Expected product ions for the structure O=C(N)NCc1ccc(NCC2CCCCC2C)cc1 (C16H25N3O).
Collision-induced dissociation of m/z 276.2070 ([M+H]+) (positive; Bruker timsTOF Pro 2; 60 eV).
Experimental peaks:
- 106.065 999
- 77.039 184
- 79.055 104
- 94.066 74
- 93.058 64
- 89.039 59
- 69.071 42
- 149.071 39
- 119.061 35
